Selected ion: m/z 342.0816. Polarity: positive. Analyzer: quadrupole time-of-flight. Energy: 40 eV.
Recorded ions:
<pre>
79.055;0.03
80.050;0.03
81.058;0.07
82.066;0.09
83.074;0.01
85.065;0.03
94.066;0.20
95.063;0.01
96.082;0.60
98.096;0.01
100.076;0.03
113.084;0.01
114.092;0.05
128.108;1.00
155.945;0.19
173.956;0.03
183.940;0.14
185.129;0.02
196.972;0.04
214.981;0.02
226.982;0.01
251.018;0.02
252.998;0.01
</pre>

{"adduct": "[M+H]+", "formula": "C14H20BrN3O2", "fragments": "183.940 C6H3BrNO+, 155.945 C5H3BrN+, 128.108 C7H14NO+, 114.092 C6H12NO+, 96.082 C6H10N+, 94.066 C6H8N+, 82.066 C5H8N+, 81.058 C5H7N+", "groups": "amide, methoxy, tertiary amine, pyridine, pyrrolidine, aryl bromide", "smiles": "COC1CC(CN(C)C(=O)c2ncccc2Br)N(C)C1"}
